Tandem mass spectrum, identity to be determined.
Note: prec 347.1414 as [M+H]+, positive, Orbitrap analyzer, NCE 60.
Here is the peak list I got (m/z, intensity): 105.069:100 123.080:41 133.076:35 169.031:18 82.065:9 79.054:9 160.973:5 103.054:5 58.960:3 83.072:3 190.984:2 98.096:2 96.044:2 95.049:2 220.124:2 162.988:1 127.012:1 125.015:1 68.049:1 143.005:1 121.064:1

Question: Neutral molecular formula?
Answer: C18H22N2O3S
Question: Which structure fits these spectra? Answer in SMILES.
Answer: Cc1ccc(S(=O)(=O)N2CCCC(Oc3ccncc3)C2)c(C)c1
